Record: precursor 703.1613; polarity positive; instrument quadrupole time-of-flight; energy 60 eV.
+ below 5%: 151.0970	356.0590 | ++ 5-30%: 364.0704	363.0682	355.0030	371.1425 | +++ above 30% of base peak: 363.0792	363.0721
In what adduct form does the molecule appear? [2M+Na]+. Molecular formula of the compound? C16H15F3N2OS.
